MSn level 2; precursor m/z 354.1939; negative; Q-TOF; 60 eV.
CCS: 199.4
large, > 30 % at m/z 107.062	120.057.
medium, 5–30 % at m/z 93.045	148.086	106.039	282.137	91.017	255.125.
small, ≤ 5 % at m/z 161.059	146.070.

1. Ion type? [M-H]-
2. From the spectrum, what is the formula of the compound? C19H25N5O2
3. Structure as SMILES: CC1Cc2c(C(=O)N3CCc4c(ncn4C4CCC4)C3)n[nH]c2C(C)O1
